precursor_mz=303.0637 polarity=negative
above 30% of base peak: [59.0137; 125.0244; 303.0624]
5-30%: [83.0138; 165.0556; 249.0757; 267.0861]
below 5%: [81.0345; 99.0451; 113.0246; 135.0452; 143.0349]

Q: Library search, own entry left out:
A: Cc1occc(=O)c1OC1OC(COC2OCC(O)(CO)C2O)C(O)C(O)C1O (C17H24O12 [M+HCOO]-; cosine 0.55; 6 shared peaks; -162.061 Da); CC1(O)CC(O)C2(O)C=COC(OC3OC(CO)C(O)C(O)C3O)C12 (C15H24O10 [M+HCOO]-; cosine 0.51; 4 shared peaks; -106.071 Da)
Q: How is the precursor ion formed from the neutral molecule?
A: [M+Cl]-
Q: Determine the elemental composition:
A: C13H16O6
Q: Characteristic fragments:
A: 59.0137 = acetate or sugar cross-ring ion
Q: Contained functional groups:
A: lactone; alcohol; benzene ring
Q: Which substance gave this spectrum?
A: (4R,5S)-4-hydroxy-5-[(1S,2R,3R)-1,2,3-trihydroxy-3-phenylpropyl]oxolan-2-one
Q: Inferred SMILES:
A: O=C1CC(O)C(C(O)C(O)C(O)c2ccccc2)O1
Q: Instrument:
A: Orbitrap ID-X
Q: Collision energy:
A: 15% (normalized)
